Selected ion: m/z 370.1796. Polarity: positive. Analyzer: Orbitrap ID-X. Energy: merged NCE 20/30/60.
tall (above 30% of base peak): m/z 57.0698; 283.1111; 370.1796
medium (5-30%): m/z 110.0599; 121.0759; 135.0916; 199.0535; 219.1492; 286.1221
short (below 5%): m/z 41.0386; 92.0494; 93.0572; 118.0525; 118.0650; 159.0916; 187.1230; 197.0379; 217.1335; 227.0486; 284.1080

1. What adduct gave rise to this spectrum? [M+H]+
2. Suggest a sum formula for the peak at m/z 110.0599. C6H8NO+
3. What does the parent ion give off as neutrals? C4H9NO (morpholine) to 283.1111
4. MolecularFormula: C17H27N3O4S
5. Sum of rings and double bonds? 6
6. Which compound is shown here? 2,2-dimethyl-N-[2-(4-morpholinylsulfonyl)ethyl]-N-(2-pyridinylmethyl)propanamide
7. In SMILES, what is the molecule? CC(C)(C)C(=O)N(CCS(=O)(=O)N1CCOCC1)Cc1ccccn1
